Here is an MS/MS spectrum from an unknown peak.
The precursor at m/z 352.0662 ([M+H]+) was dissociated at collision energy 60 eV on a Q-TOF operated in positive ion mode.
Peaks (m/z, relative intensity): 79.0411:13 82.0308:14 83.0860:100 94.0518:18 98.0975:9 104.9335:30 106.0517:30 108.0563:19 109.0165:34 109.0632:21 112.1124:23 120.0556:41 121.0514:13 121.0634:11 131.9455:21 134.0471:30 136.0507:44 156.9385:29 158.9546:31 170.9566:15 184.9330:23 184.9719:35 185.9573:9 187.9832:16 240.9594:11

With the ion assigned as [M+H]+, the free molecule has mass 352.0662 - 1.0073 = 351.0589.
Allowing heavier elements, C15H18BrN3O2 fits at +2.0 ppm (RDBE 8).
Working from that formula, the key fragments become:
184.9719 C6H6BrN2+, loss of C9H13NO2
184.9330 C5H2BrN2O+, loss of C10H17NO
136.0507 C6H6N3O+, loss of C9H13BrO
134.0471 C7H6N2O+, loss of C8H13BrNO
120.0556 C6H6N3+, loss of C9H13BrO2
112.1124 C7H14N+, loss of C8H5BrN2O2
108.0563 C5H6N3+, loss of C10H13BrO2
106.0517 C6H6N2+, loss of C9H13BrNO2
83.0860 C6H11+, loss of C9H8BrN3O2
Substructure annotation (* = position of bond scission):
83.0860 *C1CCCCC1
The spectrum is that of 3-(5-bromofuran-2-yl)-5-(1-cyclohexylazetidin-3-yl)-1,2,4-oxadiazole, C15H18BrN3O2, SMILES Brc1ccc(-c2noc(C3CN(C4CCCCC4)C3)n2)o1.
